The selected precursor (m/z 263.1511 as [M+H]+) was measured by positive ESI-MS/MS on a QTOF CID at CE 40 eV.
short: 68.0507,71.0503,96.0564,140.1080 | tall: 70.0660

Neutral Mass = 262.1430
Formula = C13H18N4O2
Fragments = 96.0564 C4H6N3+, 70.0660 C4H8N+
Rdbe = 7
Name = 1-butanoyl-N-(pyrazin-2-yl)pyrrolidine-2-carboxamide
Smiles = CCCC(=O)N1CCCC1C(=O)Nc1cnccn1
